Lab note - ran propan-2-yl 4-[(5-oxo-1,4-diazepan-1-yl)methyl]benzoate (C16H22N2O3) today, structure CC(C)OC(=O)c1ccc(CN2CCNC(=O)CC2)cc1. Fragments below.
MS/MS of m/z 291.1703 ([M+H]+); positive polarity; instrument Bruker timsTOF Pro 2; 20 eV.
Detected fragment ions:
strong (>30%): 135.0445 [C8H7O2+] 177.0915 [C11H13O2+] 249.1605 [C14H21N2O2+] 291.1711 [C16H23N2O3+]
medium (5-30%): 206.1182 [C12H16NO2+] 207.1139 [C11H15N2O2+] 231.1138 [C13H15N2O2+] 249.1239 [C13H17N2O3+]
weak (<5%): 86.0608 [C4H8NO+]
Ion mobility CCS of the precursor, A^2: 181.6
